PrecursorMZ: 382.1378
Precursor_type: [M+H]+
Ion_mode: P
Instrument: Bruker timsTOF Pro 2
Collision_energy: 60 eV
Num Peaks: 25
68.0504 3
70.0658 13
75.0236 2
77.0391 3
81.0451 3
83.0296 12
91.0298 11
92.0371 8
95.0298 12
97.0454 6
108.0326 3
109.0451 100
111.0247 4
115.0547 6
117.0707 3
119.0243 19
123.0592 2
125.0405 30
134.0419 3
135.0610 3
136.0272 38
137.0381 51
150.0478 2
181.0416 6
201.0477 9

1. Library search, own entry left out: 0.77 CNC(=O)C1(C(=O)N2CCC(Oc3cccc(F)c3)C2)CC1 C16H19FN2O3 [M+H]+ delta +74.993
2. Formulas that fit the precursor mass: C18H18F3N3O3 (+1.3 ppm), C10H22F3N5O5S (+3.0 ppm), C14H23NO11 (+9.0 ppm); 114 CHNOPSFCl formulas within 10 ppm
3. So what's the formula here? C18H18F3N3O3
4. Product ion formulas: 136.0272 C6H4N2O2+; 119.0243 C6H3N2O+; 109.0451 C7H6F+; 83.0296 C5H4F+; 70.0658 C4H8N+
5. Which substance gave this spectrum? N-[2-(2,2-difluoroethoxy)pyridin-3-yl]-3-(3-fluorophenoxy)pyrrolidine-1-carboxamide
6. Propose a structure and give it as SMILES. O=C(Nc1cccnc1OCC(F)F)N1CCC(Oc2cccc(F)c2)C1
